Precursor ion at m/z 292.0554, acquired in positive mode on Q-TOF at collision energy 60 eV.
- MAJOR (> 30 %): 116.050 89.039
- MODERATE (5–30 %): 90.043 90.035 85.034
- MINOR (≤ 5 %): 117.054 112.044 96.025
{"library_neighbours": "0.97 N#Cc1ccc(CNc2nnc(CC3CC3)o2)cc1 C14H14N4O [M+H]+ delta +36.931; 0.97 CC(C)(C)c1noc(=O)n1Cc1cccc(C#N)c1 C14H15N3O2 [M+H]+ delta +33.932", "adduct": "[M+H]+", "formula": "C13H10FN3O2S", "rdbe": "10", "groups": "nitrile, sulfonamide, benzene ring, pyridine, aryl fluoride", "smiles": "N#Cc1ccc(CS(=O)(=O)Nc2ncccc2F)cc1"}
